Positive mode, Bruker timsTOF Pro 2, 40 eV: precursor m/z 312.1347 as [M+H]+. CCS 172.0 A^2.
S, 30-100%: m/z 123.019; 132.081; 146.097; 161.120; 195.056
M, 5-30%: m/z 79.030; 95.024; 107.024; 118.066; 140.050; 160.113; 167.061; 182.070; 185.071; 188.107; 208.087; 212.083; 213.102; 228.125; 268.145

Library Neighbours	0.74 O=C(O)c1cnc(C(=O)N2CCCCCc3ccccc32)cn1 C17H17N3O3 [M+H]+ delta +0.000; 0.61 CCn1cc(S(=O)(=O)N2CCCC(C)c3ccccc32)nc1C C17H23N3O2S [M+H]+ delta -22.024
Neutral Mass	311.1270
Candidate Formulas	C17H17N3O3 (+1.4 ppm), C11H23Cl2N5O (-1.7 ppm), C15H22NO4P (-3.9 ppm), C16H22ClNO3 (-4.5 ppm), C10H22N3O6P (+9.0 ppm); 36 CHNOPSFCl formulas within 10 ppm
Formula	C17H17N3O3
Smiles	c1ccc2c(c1)N(C(=O)c1cnc(C(=O)O)cn1)CCCC2C
